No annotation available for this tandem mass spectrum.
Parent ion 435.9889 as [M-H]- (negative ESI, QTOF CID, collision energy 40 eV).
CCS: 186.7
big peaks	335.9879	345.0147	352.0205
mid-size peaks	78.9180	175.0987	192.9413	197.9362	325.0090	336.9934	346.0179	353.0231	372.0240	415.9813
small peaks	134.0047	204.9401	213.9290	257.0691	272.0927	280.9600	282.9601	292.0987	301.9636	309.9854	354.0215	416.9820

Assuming [M-H]-, what neutral mass results? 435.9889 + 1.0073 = 436.9962 Da.
Allowing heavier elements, C16H13BrFN5O2S fits at +1.0 ppm (RDBE 12).
Sub-formulas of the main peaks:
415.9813 C16H11BrN5O2S-, loss of hydrogen fluoride (FH)
197.9362 C7H2BrFN-, loss of C9H10N4O2S
175.0987 C9H11N4-, loss of C7HBrFNO2S
78.9180 Br-, loss of C16H12FN5O2S; bromide
Annotated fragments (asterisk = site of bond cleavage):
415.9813 *c1cc(C#N)c(Br)cc1S(=O)(=O)Nc1ccc2nnc(C(C)C)n2c1
197.9362 *c1cc(Br)c(C#N)cc1F
175.0987 *Nc1ccc2nnc(C(C)C)n2c1
Record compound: 5-bromo-4-cyano-2-fluoro-N-[3-(propan-2-yl)-[1,2,4]triazolo[4,3-a]pyridin-6-yl]benzene-1-sulfonamide [C16H13BrFN5O2S] CC(C)c1nnc2ccc(NS(=O)(=O)c3cc(Br)c(C#N)cc3F)cn12
